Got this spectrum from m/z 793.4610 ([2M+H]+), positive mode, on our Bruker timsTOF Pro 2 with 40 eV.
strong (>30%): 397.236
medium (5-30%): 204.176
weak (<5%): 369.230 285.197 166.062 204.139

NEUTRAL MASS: 396.2274
PRECURSOR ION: C42H57N12O4+
FRAGMENTS: 397.236 C21H29N6O2+, 204.176 C14H22N+
FORMULA: C21H28N6O2
RDBE: 11
GROUPS: amide; piperidine
NAME: 1'-{1-[(5-methyl-1,2,4-oxadiazol-3-yl)methyl]-1H-1,2,3-triazole-4-carbonyl}spiro[adamantane-2,4'-piperidine]
SMILES: Cc1nc(Cn2cc(C(=O)N3CCC4(CC3)C3CC5CC(C3)CC4C5)nn2)no1
